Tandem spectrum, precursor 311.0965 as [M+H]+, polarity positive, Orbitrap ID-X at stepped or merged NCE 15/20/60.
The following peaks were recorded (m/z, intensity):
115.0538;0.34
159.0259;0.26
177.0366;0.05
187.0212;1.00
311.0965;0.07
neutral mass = 310.0888
precursor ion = C16H15N4OS+
fragments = 187.0212 C11H7OS+; 159.0259 C10H7S+
formula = C16H14N4OS
rdbe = 12
groups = amide; benzene ring; thiophene
smiles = O=C(c1ccc(-c2cccs2)cc1)N1CC(n2ccnn2)C1
